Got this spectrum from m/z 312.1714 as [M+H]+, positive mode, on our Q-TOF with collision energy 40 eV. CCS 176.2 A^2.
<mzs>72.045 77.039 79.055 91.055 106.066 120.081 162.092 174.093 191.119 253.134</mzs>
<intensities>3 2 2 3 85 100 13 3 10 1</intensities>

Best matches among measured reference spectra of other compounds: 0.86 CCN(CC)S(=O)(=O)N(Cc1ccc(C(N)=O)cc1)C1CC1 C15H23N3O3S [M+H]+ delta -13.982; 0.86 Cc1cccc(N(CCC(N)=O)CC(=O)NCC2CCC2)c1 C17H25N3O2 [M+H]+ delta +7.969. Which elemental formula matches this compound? C18H21N3O2. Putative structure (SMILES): Cc1cccc(N(CCC(N)=O)CC(=O)Nc2ccccc2)c1. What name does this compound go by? 3-[(3-methylphenyl)[(phenylcarbamoyl)methyl]amino]propanamide.
